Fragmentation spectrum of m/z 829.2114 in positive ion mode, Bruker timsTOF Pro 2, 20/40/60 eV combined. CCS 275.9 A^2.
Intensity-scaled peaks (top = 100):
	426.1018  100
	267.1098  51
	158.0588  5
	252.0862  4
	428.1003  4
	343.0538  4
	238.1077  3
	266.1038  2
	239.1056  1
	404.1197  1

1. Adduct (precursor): [2M+Na]+
2. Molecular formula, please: C18H18FN5O3S
3. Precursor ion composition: C36H36F2N10NaO6S2+
4. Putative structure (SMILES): n1nnc(CN(c2ccccc2OC)S(=O)(=O)c2ccc(F)cc2)n1C1CC1
